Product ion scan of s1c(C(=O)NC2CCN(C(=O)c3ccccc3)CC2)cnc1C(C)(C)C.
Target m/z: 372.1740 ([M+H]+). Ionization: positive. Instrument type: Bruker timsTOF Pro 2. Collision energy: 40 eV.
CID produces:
s (over 30%): m/z 105.034 [C7H5O+], 168.049 [C8H10NOS+]
m (5 to 30%): m/z 77.040 [C6H5+], 83.991 [C3H2NS+], 140.054 [C7H10NS+]
w (up to 5%): m/z 86.007 [C3H4NS+], 142.069 [C7H12NS+], 188.108 [C12H14NO+]
Ion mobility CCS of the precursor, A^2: 193.3
